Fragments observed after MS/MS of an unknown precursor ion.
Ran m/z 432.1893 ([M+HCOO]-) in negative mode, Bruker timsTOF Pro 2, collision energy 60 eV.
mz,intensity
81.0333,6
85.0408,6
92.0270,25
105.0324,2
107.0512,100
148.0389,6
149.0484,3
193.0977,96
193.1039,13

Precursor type [M+HCOO]-; M(neutral) = 432.1893 - 44.9982 = 387.1911 Da.
Neutral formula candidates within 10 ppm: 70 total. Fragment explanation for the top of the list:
C19H25N5O4 +1.1 ppm, 100%
C12H22F5N9 -1.9 ppm, 100%
C20H21N9 -2.3 ppm, 100%
C22H24F3N3 -2.9 ppm, 100%
The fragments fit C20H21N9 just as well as C19H25N5O4, but the true formula is C19H25N5O4 (+1.1 ppm, RDBE 10).
Can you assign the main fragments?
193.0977 C10H13N2O2-, loss of C10H13N3O4
148.0389 C8H6NO2-, loss of C12H20N4O4
107.0512 C7H7O-, loss of C13H19N5O5
92.0270 C4H2N3-, loss of C16H24N2O6
85.0408 C3H5N2O-, loss of C17H21N3O5
Bond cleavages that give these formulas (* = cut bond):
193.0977 *NCCNC(=O)c1cccc(OC)c1
148.0389 *NC(=O)c1cccc(OC)c1
107.0512 *c1cccc(OC)c1
92.0270 *Cn1cc(N*)cn1
We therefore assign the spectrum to COc1cccc(C(=O)NCCNC(=O)Nc2cnn(CC3CCCO3)c2)c1, a compound of formula C19H25N5O4.
